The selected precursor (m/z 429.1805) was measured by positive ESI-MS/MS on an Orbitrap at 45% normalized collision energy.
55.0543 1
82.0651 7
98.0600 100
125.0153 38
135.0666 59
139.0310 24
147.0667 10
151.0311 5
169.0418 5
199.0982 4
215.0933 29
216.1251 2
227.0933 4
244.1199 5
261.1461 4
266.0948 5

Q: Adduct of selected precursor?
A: [M+H]+
Q: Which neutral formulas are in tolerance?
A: C21H25ClN6O2 (+1.1 ppm), C12H26F5N6O3P (+1.9 ppm), C16H30FN2O8P (+2.0 ppm), C20H38Cl2OS2 (-2.1 ppm), C17H33ClN2O6S (-3.6 ppm); 85 CHNOPSFCl formulas within 5 ppm
Q: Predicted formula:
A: C21H25ClN6O2
Q: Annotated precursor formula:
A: C21H26ClN6O2+
Q: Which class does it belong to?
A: Organic acids and derivatives > Carboxylic acids and derivatives > Amino acids, peptides, and analogues
Q: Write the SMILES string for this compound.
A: NC1(C(=O)NC(CCO)c2ccc(Cl)cc2)CCN(c2ncnc3[nH]ccc23)CC1
Q: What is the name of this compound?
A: capivasertib
